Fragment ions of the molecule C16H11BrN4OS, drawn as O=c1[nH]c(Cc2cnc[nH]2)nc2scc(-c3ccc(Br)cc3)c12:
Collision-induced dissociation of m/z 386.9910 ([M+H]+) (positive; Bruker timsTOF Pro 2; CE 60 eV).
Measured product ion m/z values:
81.0447 100 C4H5N2+
108.0557 17
109.0381 5
140.0495 6
146.0139 5
146.0186 20
168.0454 6
172.0173 11
172.0226 17
173.0299 43
174.0146 16
186.0136 39
201.0247 81 C9H5N4S+
213.0244 11 C10H5N4S+
290.0353 5
291.0443 8 C16H9N3OS+
Ion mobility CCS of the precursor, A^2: 185.2
